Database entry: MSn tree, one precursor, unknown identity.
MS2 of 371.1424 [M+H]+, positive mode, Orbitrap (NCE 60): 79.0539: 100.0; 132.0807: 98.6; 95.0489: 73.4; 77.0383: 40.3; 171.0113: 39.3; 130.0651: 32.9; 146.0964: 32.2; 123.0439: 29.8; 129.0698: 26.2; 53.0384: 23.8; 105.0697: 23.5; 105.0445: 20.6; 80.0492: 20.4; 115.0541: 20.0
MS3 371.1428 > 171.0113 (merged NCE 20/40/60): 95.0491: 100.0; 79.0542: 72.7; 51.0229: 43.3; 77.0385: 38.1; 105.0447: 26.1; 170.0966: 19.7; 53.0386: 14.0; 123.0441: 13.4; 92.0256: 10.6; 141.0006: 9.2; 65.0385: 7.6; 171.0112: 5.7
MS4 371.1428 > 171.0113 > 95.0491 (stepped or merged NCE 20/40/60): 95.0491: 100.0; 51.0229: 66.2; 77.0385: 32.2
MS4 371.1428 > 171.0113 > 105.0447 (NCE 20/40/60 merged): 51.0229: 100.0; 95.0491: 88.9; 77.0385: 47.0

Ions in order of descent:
C20H23N2O3S+ -(C13H16N2)-> C7H7O3S+ -(CO2S)-> C6H7O+
Q: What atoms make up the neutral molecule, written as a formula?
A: C20H22N2O3S
Q: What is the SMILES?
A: COc1ccccc1S(=O)(=O)NCC#CCN1CCc2ccccc2C1
